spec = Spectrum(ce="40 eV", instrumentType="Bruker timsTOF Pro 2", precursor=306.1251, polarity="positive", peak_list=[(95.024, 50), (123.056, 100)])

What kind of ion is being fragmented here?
[M+H]+
Formula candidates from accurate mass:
C15H16FN3O3 (+0.8 ppm), C9H17FN7O2P (+4.2 ppm), C8H13F2N9O2 (+5.9 ppm), C23H15N (-8.6 ppm); 41 CHNOPSFCl formulas within 10 ppm
What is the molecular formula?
C15H16FN3O3
Major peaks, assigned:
95.024 C4H3N2O+
Double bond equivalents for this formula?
9
Please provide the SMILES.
c1cc(F)ccc1C(CNC(=O)c1cnn(CC)c1)C(=O)O
